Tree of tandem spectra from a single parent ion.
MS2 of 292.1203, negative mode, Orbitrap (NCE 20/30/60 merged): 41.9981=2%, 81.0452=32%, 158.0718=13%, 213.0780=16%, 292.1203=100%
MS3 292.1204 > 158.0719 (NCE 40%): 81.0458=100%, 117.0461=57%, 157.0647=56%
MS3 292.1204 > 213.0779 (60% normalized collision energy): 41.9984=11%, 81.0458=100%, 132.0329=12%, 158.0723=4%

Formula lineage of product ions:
C16H14N5O- -(C7H6N2O)-> C9H8N3-
C16H14N5O- -(C5H5N)-> C11H9N4O-
Adduct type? [M-H]-. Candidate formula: C16H15N5O. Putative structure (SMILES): Cc1nccn1-c1ccc(CNC(=O)c2cccnc2)cn1.
